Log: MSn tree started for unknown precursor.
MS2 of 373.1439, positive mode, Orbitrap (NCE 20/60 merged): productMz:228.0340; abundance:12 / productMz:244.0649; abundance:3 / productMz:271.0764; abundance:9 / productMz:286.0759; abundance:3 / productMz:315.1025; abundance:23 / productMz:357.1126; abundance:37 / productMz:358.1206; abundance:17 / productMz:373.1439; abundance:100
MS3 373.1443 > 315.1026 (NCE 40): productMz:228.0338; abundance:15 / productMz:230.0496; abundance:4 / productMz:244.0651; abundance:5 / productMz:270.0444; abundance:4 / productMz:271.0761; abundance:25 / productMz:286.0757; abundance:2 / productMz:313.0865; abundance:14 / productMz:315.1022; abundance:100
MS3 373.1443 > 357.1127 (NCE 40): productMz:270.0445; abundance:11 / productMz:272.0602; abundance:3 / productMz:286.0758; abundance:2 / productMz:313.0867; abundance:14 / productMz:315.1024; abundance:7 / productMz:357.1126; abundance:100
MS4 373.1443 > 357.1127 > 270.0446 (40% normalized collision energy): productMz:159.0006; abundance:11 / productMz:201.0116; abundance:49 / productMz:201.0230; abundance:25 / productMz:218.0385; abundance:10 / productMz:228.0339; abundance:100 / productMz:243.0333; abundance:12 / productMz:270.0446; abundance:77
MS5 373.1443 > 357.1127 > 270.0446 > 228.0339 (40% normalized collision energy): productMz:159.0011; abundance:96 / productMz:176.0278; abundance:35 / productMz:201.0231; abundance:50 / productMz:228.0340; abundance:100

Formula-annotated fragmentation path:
C17H21N6O2S+ -(C3H6O)-> C14H15N6OS+
C17H21N6O2S+ -(CH4)-> C16H17N6O2S+ -(C4H9NO)-> C12H8N5OS+ -(C2H2O)-> C10H6N5S+
Q: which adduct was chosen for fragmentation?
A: [M+H]+
Q: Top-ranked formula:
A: C17H20N6O2S
Q: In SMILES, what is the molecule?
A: CC(C)(O)c1cc2nc(-c3cnc(N)nc3)nc(N3CCOCC3)c2s1
